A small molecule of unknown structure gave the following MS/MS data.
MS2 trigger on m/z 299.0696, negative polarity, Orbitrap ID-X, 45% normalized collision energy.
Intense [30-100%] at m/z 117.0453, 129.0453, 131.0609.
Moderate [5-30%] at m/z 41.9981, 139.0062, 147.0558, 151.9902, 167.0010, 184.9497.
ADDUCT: [M-H]-
FORMULA: C15H13ClN4O
GROUPS: amide; pyridine; aryl chloride
SMILES: O=C(Cc1c[nH]c2ncccc12)NCc1cc(Cl)ccn1
